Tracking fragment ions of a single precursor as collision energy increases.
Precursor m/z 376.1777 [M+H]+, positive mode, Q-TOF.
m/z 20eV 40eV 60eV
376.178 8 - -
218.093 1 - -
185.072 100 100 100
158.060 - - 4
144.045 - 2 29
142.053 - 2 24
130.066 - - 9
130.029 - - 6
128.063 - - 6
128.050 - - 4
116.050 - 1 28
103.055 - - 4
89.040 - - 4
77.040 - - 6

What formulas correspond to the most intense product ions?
185.072 C11H9N2O+, 144.045 C9H6NO+, 142.053 C9H6N2+
Formula:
C21H21N5O2
Structure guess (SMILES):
Cn1cc(C(=O)N2CCN(C(=O)c3ccccn3)CC2)c(-c2ccccc2)n1
Compound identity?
1-(1-methyl-3-phenyl-1H-pyrazole-4-carbonyl)-4-(pyridine-2-carbonyl)piperazine
